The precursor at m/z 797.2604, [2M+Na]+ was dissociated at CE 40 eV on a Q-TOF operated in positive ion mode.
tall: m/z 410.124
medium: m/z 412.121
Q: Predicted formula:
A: C20H22ClN3O3
Q: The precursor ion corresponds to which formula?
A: C40H44Cl2N6NaO6+
Q: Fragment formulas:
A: 410.124 C20H22ClN3NaO3+
